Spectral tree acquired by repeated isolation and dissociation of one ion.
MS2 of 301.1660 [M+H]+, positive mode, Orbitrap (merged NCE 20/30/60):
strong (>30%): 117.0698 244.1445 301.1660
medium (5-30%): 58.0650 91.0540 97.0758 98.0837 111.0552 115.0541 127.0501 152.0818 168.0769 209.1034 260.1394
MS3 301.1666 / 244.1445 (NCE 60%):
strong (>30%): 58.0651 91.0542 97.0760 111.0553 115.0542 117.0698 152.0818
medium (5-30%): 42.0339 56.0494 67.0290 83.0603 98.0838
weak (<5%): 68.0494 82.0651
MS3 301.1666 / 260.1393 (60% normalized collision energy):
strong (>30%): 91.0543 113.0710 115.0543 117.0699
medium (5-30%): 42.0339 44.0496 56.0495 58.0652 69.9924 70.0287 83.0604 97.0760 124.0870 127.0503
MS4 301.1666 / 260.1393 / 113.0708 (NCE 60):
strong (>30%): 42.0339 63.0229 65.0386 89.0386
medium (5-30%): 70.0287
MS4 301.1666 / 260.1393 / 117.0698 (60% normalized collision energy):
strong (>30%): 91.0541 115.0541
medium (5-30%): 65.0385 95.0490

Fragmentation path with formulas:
C16H21N4O2+, minus C2H3NO gives C14H18N3O+
C16H21N4O2+, minus C2H3N gives C14H18N3O2+, minus C9H9NO gives C5H9N2O+
C16H21N4O2+, minus C2H3N gives C14H18N3O2+, minus C5H9N3O2 gives C9H9+
FORMULA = C16H20N4O2
SMILES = Cc1nonc1C(=O)N1CCN(C)C(Cc2ccccc2)C1
